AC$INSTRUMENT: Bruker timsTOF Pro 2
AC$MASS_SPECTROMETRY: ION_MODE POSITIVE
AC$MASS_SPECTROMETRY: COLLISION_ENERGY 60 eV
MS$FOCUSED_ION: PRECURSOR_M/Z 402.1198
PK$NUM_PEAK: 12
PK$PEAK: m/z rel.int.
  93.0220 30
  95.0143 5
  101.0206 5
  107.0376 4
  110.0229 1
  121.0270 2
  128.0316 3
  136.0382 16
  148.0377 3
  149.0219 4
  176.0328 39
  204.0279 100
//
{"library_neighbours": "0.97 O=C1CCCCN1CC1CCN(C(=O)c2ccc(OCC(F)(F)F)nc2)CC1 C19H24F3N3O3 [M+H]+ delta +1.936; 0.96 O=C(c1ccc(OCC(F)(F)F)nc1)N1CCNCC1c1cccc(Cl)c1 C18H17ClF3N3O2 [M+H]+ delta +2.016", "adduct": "[M+H]+", "formula": "C18H19ClF3N3O2", "fragments": "204.0279 C8H5F3NO2+; 176.0328 C7H5F3NO+; 136.0382 C7H6NO2+; 101.0206 C2H4F3O+", "smiles": "CN(C)C(CNC(=O)c1ccc(OCC(F)(F)F)nc1)c1ccccc1Cl"}
